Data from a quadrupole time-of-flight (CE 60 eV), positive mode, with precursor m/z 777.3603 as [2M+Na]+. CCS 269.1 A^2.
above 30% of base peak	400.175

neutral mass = 377.1852
formula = C21H23N5O2
precursor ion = C42H46N10NaO4+
fragments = 400.175 C21H23N5NaO2+
